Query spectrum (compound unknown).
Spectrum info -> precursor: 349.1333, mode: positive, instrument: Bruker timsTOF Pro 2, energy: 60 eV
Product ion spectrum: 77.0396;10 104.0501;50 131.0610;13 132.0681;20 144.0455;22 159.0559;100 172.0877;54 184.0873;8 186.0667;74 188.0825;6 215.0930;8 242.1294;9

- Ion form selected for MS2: [M+H]+
- Main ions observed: 242.1294 C14H16N3O+, 215.0930 C11H11N4O+, 188.0825 C10H10N3O+, 186.0667 C10H8N3O+, 144.0455 C9H6NO+, 104.0501 C7H6N+, 77.0396 C6H5+
- Product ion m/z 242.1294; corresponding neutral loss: C2H5NO2S
- Telltale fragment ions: 77.0396 = phenyl
- What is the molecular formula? C16H20N4O3S
- What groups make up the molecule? amide; benzene ring; piperidine
- What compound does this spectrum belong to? 3-methanesulfonyl-1-[5-methyl-2-(4H-1,2,4-triazol-4-yl)benzoyl]piperidine
- Structure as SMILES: Cc1ccc(-n2cnnc2)c(C(=O)N2CCCC(S(C)(=O)=O)C2)c1
